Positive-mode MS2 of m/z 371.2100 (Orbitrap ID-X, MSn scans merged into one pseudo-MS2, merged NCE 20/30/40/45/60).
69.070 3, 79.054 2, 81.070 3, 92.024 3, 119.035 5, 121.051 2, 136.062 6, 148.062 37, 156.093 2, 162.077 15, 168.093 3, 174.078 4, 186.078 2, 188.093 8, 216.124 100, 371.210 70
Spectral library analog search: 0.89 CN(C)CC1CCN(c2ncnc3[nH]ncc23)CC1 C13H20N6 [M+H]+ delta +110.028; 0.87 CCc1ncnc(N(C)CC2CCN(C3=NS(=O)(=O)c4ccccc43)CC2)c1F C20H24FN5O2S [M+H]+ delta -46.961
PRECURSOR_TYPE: [M+H]+
Monoisotopic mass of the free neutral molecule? 370.2030
Possible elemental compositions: C16H34O7S (+0.5 ppm), C18H23FN8 (-0.7 ppm), C17H27FN4O4 (+2.9 ppm), C25H26N2O (-4.8 ppm); 27 CHNOPSFCl formulas within 5 ppm
From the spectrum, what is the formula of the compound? C18H23FN8
Which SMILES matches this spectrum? CCc1ncnc(N(C)CC2CCN(c3ncnc4nc[nH]c34)CC2)c1F
Name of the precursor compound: 6-ethyl-5-fluoro-N-methyl-N-{[1-(9H-purin-6-yl)piperidin-4-yl]methyl}pyrimidin-4-amine
